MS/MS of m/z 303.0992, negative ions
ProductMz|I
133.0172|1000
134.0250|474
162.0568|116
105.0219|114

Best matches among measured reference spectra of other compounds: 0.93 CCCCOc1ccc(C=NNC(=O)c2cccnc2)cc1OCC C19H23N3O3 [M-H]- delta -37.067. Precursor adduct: [M-H]-. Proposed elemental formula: C15H16N2O5. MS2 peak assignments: 162.0568 C9H8NO2-, 134.0250 C7H4NO2-, 133.0172 C7H3NO2-, 105.0219 C6H3NO-. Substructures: carboxylic acid, lactam, nitrile, benzene ring. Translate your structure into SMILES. O=C(O)CN1CCC(Oc2ccc(C#N)cc2OCC)C1=O. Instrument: Bruker timsTOF Pro 2. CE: 40 eV. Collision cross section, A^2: 174.2.
